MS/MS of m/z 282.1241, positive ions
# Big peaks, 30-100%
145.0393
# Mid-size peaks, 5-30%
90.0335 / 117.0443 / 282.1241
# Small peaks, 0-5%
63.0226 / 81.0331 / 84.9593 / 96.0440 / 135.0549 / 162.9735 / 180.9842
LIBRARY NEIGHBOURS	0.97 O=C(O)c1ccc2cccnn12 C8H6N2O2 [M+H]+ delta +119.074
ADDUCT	[M+H]+
FORMULA	C16H15N3O2
FRAGMENTS	145.0393 C8H5N2O+, 117.0443 C7H5N2+, 90.0335 C6H4N+
SMILES	COc1cc(C)ccc1NC(=O)c1cnn2ccccc12
INSTRUMENT	Orbitrap ID-X
COLLISION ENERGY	stepped or merged NCE 15/20/60
